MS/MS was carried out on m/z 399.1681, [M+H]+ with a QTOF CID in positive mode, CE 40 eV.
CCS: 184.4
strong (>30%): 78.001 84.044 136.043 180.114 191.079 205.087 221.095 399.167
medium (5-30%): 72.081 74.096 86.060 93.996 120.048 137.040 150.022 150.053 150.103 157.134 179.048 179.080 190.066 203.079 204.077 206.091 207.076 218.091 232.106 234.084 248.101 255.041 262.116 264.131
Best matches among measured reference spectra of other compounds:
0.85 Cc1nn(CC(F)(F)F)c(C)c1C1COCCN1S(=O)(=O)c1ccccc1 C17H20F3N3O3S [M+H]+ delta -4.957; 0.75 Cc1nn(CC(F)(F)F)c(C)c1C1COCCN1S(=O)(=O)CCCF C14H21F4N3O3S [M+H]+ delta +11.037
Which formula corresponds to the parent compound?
C15H25F3N4O3S
Propose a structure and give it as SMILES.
Cc1nn(CC(F)(F)F)c(C)c1C1COCCN1S(=O)(=O)N(C)C(C)C
